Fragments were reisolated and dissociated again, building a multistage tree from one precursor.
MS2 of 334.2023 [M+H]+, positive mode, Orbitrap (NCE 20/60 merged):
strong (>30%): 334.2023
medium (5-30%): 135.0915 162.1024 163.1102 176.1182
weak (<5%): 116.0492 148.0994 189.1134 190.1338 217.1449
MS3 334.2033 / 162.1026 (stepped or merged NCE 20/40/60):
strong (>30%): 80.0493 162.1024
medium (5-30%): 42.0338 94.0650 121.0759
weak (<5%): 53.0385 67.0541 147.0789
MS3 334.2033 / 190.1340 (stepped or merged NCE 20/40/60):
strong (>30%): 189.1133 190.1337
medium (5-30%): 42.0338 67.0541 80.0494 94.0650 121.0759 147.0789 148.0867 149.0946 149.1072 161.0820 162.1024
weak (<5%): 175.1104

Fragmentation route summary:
C20H24N5+, minus C11H12N2 gives C9H12N3+
C20H24N5+, minus C9H8N2 gives C11H16N3+
1. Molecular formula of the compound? C20H23N5
2. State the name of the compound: 4-[(4-{2-methyl-5H,6H,7H-cyclopenta[d]pyrimidin-4-yl}piperazin-1-yl)methyl]benzonitrile
3. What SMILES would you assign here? c12nc(C)nc(N3CCN(Cc4ccc(C#N)cc4)CC3)c1CCC2
